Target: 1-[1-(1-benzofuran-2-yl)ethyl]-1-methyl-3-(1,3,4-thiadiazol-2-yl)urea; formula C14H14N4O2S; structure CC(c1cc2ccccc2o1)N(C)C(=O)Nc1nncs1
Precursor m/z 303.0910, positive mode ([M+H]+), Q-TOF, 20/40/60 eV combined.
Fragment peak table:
91.0543 ... 0.13 = C7H7+
102.0122 ... 0.25 = C2H4N3S+
115.0544 ... 0.32 = C9H7+
117.0702 ... 0.35 = C9H9+
127.0549 ... 0.06 = C10H7+
127.9915 ... 0.08 = C3H2N3OS+
145.0654 ... 1.00 = C10H9O+
303.0913 ... 0.21 = C14H15N4O2S+
CCS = 170.2
